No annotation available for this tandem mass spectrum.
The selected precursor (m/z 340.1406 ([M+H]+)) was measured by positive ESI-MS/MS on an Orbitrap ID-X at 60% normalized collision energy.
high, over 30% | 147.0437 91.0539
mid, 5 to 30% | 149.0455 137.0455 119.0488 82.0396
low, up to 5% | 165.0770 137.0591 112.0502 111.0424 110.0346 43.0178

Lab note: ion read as [M+H]+, so M = 340.1406 - 1.0073 = 339.1333 Da.
Candidates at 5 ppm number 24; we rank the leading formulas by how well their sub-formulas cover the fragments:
C17H17N5O3 +0.5 ppm, 100%
C14H18FN5O4 -2.8 ppm, 100%
C12H18ClN9O +3.1 ppm, 100%
Coverage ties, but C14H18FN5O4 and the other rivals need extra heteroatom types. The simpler C17H17N5O3 is right (+0.5 ppm; RDBE 12).
MS2 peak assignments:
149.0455 C6H5N4O+, loss of C11H13NO2
147.0437 C9H7O2+, loss of C8H11N5O
137.0455 C5H5N4O+, loss of C12H13NO2
119.0488 C8H7O+, loss of C9H11N5O2
91.0539 C7H7+, loss of C10H11N5O3
Fragment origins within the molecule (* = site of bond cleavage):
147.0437 *C(=O)c1ccc(C(C)=O)cc1
137.0455 *Oc1nccn2c(*)nnc12
119.0488 *c1ccc(C(C)=O)cc1
We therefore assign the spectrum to CCOc1nccn2c(CNC(=O)c3ccc(C(C)=O)cc3)nnc12, a compound of formula C17H17N5O3.
